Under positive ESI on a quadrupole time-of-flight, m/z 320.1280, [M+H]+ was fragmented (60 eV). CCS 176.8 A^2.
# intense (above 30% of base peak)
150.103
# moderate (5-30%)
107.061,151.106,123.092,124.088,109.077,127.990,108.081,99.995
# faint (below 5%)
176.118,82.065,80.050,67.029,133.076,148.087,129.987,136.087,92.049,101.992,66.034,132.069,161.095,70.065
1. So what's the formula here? C15H18ClN5O
2. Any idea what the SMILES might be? c1(Cl)c[nH]c(C(=O)N2CCN(c3nc(C)cc(C)n3)CC2)c1
